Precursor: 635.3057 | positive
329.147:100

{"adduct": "[2M+Na]+", "formula": "C16H22N2O4", "fragments": "329.147 C16H22N2NaO4+", "instrument": "Bruker timsTOF Pro 2", "collision_energy": "40 eV", "ccs": "245.3"}
